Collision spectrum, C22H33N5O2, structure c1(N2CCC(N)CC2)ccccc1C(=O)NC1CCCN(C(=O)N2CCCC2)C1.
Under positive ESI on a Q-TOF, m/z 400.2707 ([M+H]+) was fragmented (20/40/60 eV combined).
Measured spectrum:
mz,intensity,formula
400.2714,100,C22H34N5O2+
160.0761,93,C10H10NO+
186.0918,24,C12H12NO+
312.1715,9,C18H22N3O2+
203.1186,9,C12H15N2O+
168.0813,7,C12H10N+
134.0605,6,C8H8NO+
132.0813,5,C9H10N+
Collision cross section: 203.4
